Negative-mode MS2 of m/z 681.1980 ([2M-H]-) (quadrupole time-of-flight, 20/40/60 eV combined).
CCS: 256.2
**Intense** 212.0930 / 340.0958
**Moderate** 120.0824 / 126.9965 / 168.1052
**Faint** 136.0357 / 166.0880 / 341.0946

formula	C16H20ClNO5
groups	carboxylic acid; amide; benzene ring; aryl chloride
smiles	O=C(O)CN(C(=O)CCOc1ccccc1Cl)C1CCOCC1
